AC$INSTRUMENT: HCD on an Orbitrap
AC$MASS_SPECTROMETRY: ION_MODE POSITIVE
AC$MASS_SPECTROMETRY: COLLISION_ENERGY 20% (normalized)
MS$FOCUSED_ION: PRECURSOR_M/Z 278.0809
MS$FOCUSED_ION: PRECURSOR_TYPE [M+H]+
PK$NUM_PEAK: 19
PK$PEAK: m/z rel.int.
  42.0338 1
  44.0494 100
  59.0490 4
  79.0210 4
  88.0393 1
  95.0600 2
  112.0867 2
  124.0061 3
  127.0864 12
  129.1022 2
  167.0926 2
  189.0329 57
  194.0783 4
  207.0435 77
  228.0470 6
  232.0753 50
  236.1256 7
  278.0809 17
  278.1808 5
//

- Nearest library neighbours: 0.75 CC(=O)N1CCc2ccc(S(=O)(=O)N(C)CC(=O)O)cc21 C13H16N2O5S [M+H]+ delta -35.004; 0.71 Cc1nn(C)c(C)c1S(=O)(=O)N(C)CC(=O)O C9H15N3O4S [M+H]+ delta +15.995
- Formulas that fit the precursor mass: C9H15N3O5S (+1.4 ppm), C10H17ClN3O2P (-3.9 ppm), C12H14F3NOS (-4.3 ppm), C10H8FN7O2 (+4.6 ppm); 20 CHNOPSFCl formulas within 5 ppm
- What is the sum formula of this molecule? C9H15N3O5S
- Which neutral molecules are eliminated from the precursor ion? CH2O2 (formic acid (or H2O + CO)) to 232.0753
- Groups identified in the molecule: carboxylic acid, methoxy, sulfonamide, pyrazole
- Annotation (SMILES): COCCn1cc(S(=O)(=O)N(C)CC(=O)O)cn1
